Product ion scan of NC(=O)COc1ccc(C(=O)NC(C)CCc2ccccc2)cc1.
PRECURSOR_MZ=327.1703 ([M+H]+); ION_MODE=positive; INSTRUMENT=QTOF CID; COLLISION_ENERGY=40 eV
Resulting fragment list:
mass_to_charge = np.array([77.0387,91.0543,107.0495,120.0445,121.0288,138.0555,150.0557,178.0507])
h = np.array([10,100,43,17,82,19,50,22])
